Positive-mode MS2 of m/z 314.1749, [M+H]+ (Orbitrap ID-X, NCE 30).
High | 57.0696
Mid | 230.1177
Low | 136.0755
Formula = C19H23NO3
Fragments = 230.1177 C14H16NO2+, 136.0755 C8H10NO+, 57.0696 C4H9+
Diagnostic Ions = 57.0696 = butyl cation
Smiles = CC(C)(C)C(=O)Nc1ccccc1OCCOc1ccccc1
